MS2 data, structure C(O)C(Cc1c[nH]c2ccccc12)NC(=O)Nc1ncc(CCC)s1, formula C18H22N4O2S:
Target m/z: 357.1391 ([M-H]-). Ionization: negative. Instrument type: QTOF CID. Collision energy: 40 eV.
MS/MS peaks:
above 30% of base peak: 189.104 [C11H13N2O-], 141.049 [C6H9N2S-] | 5-30%: 97.995 [C3H2N2S-], 130.066 [C9H8N-] | below 5%: 129.058 [C9H7N-], 114.038 [C5H8NS-], 142.066 [C10H8N-], 154.066
CCS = 193.4
